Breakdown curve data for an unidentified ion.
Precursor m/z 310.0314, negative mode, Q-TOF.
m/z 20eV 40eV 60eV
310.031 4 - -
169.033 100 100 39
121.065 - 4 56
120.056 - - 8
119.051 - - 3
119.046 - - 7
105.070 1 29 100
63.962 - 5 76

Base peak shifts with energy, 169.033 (C8H9O2S-) first, then 105.070 (C8H9-) at the top of the ramp.
1. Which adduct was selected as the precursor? [M-H]-
2. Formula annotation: C14H14ClNO3S
3. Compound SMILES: Cc1ccc(S(=O)(=O)Nc2c(O)cccc2Cl)cc1C
4. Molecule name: N-(2-chloro-6-hydroxyphenyl)-3,4-dimethylbenzene-1-sulfonamide
